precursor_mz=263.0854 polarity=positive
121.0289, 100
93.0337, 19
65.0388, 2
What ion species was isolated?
[M+H]+
State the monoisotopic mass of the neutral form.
262.0776
Which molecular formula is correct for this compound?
C13H14N2O2S
Molecular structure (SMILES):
CC(C)Oc1ccc(C(=O)Nc2nccs2)cc1
MS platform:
Bruker timsTOF Pro 2
Energy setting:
40 eV
CCS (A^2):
163.3
